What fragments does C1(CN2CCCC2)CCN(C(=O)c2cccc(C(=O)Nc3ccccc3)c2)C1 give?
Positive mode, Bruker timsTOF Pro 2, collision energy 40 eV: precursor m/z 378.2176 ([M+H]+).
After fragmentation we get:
above 30% of base peak	84.0806 [C5H10N+] 224.0710 [C14H10NO2+]
5-30%	170.0606 [C11H8NO+] 378.2166 [C23H28N3O2+]
Collision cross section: 193.7
